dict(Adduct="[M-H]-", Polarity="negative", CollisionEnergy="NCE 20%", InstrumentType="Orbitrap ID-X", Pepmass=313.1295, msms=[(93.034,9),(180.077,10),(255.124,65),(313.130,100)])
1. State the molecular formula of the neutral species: C16H18N4O3
2. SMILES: O=C(COc1ccccc1)Nc1cnc(N2CCOCC2)nc1
3. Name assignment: N-[2-(MORPHOLIN-4-YL)PYRIMIDIN-5-YL]-2-PHENOXYACETAMIDE
